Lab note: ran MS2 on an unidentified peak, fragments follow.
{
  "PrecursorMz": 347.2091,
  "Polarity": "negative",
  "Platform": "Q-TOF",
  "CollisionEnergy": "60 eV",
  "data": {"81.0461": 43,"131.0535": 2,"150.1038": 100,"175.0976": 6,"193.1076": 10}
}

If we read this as [M-H]-, the neutral should be 347.2091 + 1.0073 = 348.2164 Da.
Elemental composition C18H28N4O3 (+0.7 ppm, RDBE 7), picked from 21 formulas within 10 ppm.
Top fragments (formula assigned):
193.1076 C9H13N4O-, loss of C9H14O2
175.0976 C9H11N4-, loss of C9H16O3
150.1038 C8H12N3-, loss of C10H15NO3
81.0461 C4H5N2-, loss of C14H22N2O3
Pretty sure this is CC1CCCC(OCC(=O)N2CCCC(c3cc(C(N)=O)[nH]n3)C2)C1 - formula checks out as C18H28N4O3.
